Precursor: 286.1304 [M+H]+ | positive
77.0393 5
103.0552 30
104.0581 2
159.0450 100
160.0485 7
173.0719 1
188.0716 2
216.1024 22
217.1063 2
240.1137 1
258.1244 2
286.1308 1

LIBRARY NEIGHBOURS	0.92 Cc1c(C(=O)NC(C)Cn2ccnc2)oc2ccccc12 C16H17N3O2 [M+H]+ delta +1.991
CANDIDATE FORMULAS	C8H21Cl2N7 (-1.5 ppm), C14H15N5O2 (+1.9 ppm), C10H20FNO7 (+2.6 ppm), C9H16ClN9 (+4.9 ppm); 21 CHNOPSFCl formulas within 10 ppm
FORMULA	C14H15N5O2
SMILES	Cc1cccc2cc(C(=O)NCCCc3nn[nH]n3)oc12
INSTRUMENT	Bruker timsTOF Pro 2
COLLISION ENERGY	20/40/60 eV combined
CCS	171.0
